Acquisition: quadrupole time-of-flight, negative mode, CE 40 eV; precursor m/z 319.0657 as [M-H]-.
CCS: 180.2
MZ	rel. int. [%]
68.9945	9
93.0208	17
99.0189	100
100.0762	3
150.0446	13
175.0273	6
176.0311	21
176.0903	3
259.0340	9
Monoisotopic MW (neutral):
320.0732
Give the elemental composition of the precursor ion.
C11H10F3N4O4-
Assign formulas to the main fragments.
259.0340 C10H6F3N2O3-; 99.0189 C3H3N2O2-; 68.9945 CF3-
Product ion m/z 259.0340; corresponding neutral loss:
CH4N2O
Best-fit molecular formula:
C11H11F3N4O4
Degree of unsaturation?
7
Structure, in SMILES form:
NC(=O)C(NC(=O)c1ccc(OCC(F)(F)F)nc1)C(N)=O
Molecule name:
2-{[6-(2,2,2-trifluoroethoxy)pyridin-3-yl]formamido}propanediamide
